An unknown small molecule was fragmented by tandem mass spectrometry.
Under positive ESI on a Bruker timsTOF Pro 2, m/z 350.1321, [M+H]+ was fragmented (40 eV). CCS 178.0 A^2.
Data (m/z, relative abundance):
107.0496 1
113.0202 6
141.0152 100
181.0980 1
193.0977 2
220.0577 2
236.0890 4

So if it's [M+H]+, the molecule itself is 350.1321 - 1.0073 = 349.1248 Da.
Formula: C17H17F2N3O3, +2.9 ppm, RDBE 10 (one of 77 candidates at 10 ppm).
The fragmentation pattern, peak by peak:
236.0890 C13H12F2NO+, loss of C4H6N2O2
141.0152 C7H3F2O+, loss of C10H15N3O2
113.0202 C6H3F2+, loss of C11H15N3O3
Annotation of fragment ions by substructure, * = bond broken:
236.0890 *C12CCC1CCN2C(=O)c1ccc(F)cc1F
141.0152 *C(=O)c1ccc(F)cc1F
113.0202 *c1ccc(F)cc1F
Record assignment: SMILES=COCc1nnc(C23CCC2CCN3C(=O)c2ccc(F)cc2F)o1; formula=C17H17F2N3O3
